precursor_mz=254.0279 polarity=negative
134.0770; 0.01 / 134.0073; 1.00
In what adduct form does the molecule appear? [M-H]-
Formula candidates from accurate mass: C14H9NO2S (-0.9 ppm), C12H3F2N5 (-1.9 ppm), C11H7F2NO4 (+3.4 ppm), C11H10FNO3S (-5.4 ppm); 26 CHNOPSFCl formulas within 10 ppm
So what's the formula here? C14H9NO2S
What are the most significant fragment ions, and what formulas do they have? 134.0073 C7H4NS-
Q: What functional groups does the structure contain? carboxylic acid, nitrile, benzene ring
Write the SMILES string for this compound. N#Cc1ccccc1Sc1ccc(C(=O)O)cc1
MS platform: Bruker timsTOF Pro 2
CE: 40 eV
Collision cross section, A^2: 164.7
